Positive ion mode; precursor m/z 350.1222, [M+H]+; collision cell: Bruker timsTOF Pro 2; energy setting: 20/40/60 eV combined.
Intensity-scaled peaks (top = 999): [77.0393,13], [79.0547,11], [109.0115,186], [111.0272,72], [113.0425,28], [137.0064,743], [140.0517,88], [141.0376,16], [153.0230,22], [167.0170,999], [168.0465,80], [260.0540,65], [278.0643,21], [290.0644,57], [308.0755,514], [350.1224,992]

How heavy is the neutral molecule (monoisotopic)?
349.1148
What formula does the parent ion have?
C18H21FNO3S+
Which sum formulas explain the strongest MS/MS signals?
308.0755 C15H15FNO3S+, 168.0465 C8H7FNO2+, 140.0517 C7H7FNO+
Note: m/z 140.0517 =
C7H7FNO+
Neutral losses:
C3H6 (propene) to 308.0755
Empirical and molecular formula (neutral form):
C18H20FNO3S
RDBE:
9
Which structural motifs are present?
amide, methoxy, benzene ring, thiophene, aryl fluoride
Structural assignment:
COc1ccc(N(C(=O)c2cc3c(s2)CCOC3)C(C)C)cc1F
